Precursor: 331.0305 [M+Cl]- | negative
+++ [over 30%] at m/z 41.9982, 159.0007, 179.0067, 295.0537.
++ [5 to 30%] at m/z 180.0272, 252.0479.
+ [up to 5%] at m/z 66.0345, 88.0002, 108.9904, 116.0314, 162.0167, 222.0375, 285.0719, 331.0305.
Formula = C10H11F3N2O5
Fragments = 295.0537 C10H10F3N2O5-; 252.0479 C9H9F3NO4-; 41.9982 CNO-
Diagnostic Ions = 41.9982 = cyanate
Rdbe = 5
Class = Pyrimidine 2-deoxyribonucleosides
Groups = alcohol, pyrimidine, trifluoromethyl
Smiles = O=c1[nH]c(=O)n(C2CC(O)C(CO)O2)cc1C(F)(F)F
Name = Trifluridine
Instrument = Orbitrap ID-X, MSn scans merged into one pseudo-MS2
Collision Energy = merged NCE 15/20/40/60
